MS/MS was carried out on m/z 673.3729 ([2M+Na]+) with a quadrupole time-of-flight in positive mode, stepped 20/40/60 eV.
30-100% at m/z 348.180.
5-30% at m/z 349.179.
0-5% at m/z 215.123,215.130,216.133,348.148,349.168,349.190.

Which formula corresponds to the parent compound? C18H23N5O. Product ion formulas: 348.180 C18H23N5NaO+. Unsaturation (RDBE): 10. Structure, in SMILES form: CN(C)c1ccc(C2CCCN2C(=O)c2cc[nH]c2C2CC2)nn1.
